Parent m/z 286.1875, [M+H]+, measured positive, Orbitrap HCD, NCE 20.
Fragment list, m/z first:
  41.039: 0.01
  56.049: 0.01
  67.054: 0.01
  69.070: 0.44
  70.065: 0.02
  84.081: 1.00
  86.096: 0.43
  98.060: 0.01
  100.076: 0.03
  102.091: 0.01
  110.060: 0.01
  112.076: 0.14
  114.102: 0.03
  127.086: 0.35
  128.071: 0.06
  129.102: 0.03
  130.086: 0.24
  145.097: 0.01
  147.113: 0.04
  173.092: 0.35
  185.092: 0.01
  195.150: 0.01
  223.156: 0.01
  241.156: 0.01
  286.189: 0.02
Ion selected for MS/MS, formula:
C12H24N5O3+
Assign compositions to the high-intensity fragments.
86.096 C5H12N+; 84.081 C5H10N+; 69.070 C5H9+
Looking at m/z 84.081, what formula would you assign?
C5H10N+
Loss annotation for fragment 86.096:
C7H12N4O3
What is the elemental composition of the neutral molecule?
C12H23N5O3
Total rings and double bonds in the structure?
4
Which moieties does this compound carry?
carboxylic acid; primary amine; urea
Structure, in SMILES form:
CC1(CCCNC(=O)NCCCCC(N)C(=O)O)N=N1
What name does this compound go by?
DiZPK
